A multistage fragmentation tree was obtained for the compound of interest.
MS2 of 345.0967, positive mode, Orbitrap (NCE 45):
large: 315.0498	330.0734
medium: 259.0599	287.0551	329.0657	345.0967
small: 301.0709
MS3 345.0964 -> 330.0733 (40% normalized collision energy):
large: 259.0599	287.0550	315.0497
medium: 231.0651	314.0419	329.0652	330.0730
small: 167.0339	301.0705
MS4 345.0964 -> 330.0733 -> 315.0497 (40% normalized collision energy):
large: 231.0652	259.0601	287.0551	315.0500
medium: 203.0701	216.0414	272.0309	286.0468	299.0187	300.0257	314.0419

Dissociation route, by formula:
C18H17O7+ -(CH3)-> C17H14O7+ -(CH3)-> C16H11O7+
Which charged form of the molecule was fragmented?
[M+H]+
Anyone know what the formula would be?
C18H16O7
Class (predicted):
Phenylpropanoids and polyketides / Flavonoids
Structure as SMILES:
COc1cc(O)c2c(=O)c(OC)c(-c3ccc(OC)c(O)c3)oc2c1
Compound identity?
Ayanin
Detected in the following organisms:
Melicope semecarpifolia, Kaempferia parviflora, Heliotropium chenopodiaceum, Distemonanthus benthamianus, among others
